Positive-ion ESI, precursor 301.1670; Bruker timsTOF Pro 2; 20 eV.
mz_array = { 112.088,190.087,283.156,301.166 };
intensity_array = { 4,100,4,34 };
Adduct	[M+H]+
Candidate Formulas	C16H20N4O2 (+3.7 ppm), C11H26FN2O4P (-5.7 ppm), C11H18F2N8 (-8.4 ppm), C9H17FN10O (+8.8 ppm); 25 CHNOPSFCl formulas within 10 ppm
Formula	C16H20N4O2
Neutral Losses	H2O (water) to 283.156
Smiles	N1(Cc2nnc(CC)n2C)Cc2ccccc2C(C(=O)O)C1
